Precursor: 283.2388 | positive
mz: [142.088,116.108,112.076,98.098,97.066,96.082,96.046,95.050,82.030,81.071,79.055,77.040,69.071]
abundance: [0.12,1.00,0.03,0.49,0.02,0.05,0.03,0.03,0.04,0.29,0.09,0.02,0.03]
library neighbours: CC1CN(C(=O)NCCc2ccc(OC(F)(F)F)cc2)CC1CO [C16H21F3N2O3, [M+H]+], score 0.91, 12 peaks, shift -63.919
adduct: [M+H]+
formula: C16H30N2O2
groups: alcohol; urea; pyrrolidine
smiles: CC1CCCC(CCNC(=O)N2CC(C)C(CO)C2)C1
instrument: Bruker timsTOF Pro 2
collision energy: 40 eV
ccs: 178.0
